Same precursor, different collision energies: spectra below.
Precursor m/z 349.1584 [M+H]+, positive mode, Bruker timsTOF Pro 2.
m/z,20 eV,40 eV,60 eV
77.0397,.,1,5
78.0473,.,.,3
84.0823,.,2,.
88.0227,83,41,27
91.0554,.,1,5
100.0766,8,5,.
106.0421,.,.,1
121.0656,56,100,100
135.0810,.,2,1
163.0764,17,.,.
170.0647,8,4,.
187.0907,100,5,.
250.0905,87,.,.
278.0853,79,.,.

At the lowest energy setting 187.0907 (C8H15N2OS+) is the base peak; at the highest, 121.0656 (C8H9O+) is.
Fragments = 278.0853 C14H16NO3S+, 250.0905 C13H16NO2S+, 187.0907 C8H15N2OS+, 163.0764 C10H11O2+, 121.0656 C8H9O+, 88.0227 C3H6NS+
Formula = C18H24N2O3S
Smiles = COc1ccc(CCC(=O)N2CSCC2C(=O)NCC2CC2)cc1
